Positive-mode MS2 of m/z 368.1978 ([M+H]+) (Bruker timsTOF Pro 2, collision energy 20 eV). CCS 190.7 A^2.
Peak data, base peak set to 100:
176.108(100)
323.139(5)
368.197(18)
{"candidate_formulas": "C20H30ClNO3 (-2.4 ppm), C21H25N3O3 (+2.5 ppm), C9H25F4N9S (+4.2 ppm); 47 CHNOPSFCl formulas within 10 ppm", "formula": "C21H25N3O3", "fragments": "323.139 C19H19N2O3+, 176.108 C11H14NO+", "smiles": "CCC1CN(CC(=O)Nc2cccc(C(=O)N(C)C)c2)c2ccccc2O1"}
